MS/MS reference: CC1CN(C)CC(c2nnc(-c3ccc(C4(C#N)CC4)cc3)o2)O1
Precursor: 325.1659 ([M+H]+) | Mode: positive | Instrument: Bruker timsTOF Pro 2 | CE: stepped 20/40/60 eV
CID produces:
M/Z | norm. int. | ion
325.167 | 1.00 | C18H21N4O2+
100.076 | 0.40 | C5H10NO+
114.092 | 0.27 | C6H12NO+
86.096 | 0.15 | C5H12N+
72.081 | 0.14 | C4H10N+
84.081 | 0.06 | C5H10N+
170.061 | 0.03 | C11H8NO+
212.082 | 0.03 | C12H10N3O+
